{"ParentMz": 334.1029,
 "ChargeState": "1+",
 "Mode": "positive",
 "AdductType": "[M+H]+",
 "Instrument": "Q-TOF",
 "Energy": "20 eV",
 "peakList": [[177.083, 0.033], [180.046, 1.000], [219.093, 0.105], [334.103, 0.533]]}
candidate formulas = C16H16FN3O2S (+2.7 ppm), C10H16ClF4N5O (-7.0 ppm), C11H19N5O3S2 (+8.1 ppm); 73 CHNOPSFCl formulas within 10 ppm
formula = C16H16FN3O2S
fragments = 219.093 C12H12FN2O+, 180.046 C9H7FNO2+, 177.083 C10H10FN2+
name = N-cyclopropyl-5-acetamido-2-fluoro-N-(4-methyl-1,3-thiazol-2-yl)benzamide
smiles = n1c(C)csc1N(C(=O)c1cc(NC(C)=O)ccc1F)C1CC1
